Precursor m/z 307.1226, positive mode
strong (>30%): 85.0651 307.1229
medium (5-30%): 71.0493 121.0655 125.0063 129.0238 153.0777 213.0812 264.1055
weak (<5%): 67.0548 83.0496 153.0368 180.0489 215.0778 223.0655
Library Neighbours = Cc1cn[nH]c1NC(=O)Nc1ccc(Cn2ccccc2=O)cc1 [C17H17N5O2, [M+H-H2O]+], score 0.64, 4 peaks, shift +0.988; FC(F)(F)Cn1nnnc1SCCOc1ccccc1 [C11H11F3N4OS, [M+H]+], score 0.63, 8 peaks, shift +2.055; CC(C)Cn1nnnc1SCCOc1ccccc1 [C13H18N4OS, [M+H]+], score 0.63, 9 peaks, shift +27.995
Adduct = [M+H]+
Neutral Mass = 306.1150
Candidate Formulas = C14H18N4O2S (+0.9 ppm), C16H19ClN2O2 (+5.9 ppm), C10H20F2O8 (+8.8 ppm), C14H23FO2S2 (+9.7 ppm); 42 CHNOPSFCl formulas within 10 ppm
Formula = C14H18N4O2S
Groups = thioether; benzene ring
Smiles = c1ccc(OCCSc2nnnn2CC2CCCO2)cc1
Instrument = Bruker timsTOF Pro 2
Collision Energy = 20 eV
Ccs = 169.1
